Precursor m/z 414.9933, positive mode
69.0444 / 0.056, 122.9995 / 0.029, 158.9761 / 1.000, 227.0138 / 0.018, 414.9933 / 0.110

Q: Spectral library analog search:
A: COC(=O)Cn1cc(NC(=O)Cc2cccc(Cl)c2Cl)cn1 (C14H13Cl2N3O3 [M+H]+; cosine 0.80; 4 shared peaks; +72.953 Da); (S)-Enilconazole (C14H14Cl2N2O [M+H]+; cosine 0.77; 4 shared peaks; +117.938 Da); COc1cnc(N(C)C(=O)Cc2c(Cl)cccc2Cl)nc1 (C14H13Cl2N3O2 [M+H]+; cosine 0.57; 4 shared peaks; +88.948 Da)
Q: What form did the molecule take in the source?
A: [M+H]+
Q: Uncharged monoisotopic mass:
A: 413.9860
Q: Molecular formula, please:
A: C18H14Cl4N2O
Q: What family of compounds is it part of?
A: Benzene and substituted derivatives / Benzylethers
Q: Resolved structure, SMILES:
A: Clc1ccc(COC(Cn2ccnc2)c2ccc(Cl)cc2Cl)c(Cl)c1
Q: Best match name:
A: Miconazole
Q: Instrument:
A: Orbitrap ID-X
Q: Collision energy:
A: merged NCE 20/45/60
